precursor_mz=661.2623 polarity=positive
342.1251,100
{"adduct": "[2M+Na]+", "formula": "C16H21N3O2S", "instrument": "Bruker timsTOF Pro 2", "collision_energy": "20 eV", "ccs": "246.2"}
